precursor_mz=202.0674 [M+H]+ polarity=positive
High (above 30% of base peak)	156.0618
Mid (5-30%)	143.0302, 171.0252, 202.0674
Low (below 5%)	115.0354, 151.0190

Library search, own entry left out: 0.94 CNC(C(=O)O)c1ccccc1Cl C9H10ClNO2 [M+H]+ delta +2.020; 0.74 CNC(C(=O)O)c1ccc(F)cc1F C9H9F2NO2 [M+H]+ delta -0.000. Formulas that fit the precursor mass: C9H9F2NO2 (-0.1 ppm), C4H10ClF2N5 (+4.2 ppm). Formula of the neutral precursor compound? C9H9F2NO2. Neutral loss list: CH5N (methylamine) to 171.0252, CH2O2 (formic acid (or H2O + CO)) to 156.0618. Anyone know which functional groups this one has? carboxylic acid; secondary amine; benzene ring; aryl fluoride. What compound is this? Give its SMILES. CNC(C(=O)O)c1cc(F)ccc1F. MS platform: Orbitrap ID-X. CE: NCE 20.
